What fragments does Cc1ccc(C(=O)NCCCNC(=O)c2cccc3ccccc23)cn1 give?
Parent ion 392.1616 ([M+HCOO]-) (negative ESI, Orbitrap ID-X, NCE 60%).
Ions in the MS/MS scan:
mz = { 41.9980,44.9977,92.0499,135.0557,170.0603 };
intensity = { 100,83,21,9,5 };
assignment = ["CNO-","","C6H6N-","C7H7N2O-","C11H8NO-"]
